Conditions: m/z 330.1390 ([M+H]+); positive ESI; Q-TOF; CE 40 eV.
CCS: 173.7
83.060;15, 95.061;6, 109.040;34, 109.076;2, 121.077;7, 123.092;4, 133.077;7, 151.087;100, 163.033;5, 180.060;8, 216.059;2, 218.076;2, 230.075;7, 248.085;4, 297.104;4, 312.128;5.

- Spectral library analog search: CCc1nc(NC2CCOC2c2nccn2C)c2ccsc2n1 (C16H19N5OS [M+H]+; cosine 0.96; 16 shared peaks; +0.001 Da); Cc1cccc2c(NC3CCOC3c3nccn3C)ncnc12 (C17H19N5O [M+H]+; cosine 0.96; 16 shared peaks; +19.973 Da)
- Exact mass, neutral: 329.1310
- Possible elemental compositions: C8H21ClFN9S (+1.2 ppm), C13H26ClFNO3P (-1.7 ppm), C10H18F3N5O4 (+1.9 ppm), C16H19N5OS (+2.1 ppm); 45 CHNOPSFCl formulas within 10 ppm
- Formula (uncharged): C16H19N5OS
- What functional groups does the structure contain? thiophene, imidazole, pyrimidine
- SMILES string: Cc1nc(NC2CCOC2c2nccn2C)c2c(C)csc2n1
